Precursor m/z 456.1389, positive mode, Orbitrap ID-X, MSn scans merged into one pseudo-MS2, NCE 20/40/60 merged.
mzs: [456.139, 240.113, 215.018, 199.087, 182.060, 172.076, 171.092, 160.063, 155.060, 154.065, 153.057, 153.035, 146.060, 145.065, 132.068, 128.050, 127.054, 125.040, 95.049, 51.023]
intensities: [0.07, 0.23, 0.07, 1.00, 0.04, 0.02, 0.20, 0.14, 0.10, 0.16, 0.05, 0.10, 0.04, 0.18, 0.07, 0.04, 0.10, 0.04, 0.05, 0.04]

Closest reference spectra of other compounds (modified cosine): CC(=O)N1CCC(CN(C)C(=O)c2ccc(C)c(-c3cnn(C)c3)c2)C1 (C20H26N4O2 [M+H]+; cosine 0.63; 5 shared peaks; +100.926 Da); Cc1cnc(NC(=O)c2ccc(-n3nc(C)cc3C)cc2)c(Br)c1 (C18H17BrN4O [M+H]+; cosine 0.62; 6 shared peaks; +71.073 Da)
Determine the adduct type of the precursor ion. [M+H]+
Monoisotopic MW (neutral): 455.1315
What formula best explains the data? C23H22FN3O4S
Parent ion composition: C23H23FN3O4S+
Which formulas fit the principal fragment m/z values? 240.113 C14H14N3O+; 199.087 C12H11N2O+; 171.092 C11H11N2+
What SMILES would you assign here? Cc1c(C(=O)N2CCOc3ccc(-c4ccc(N)nc4)cc3C2)ccc(S(C)(=O)=O)c1F
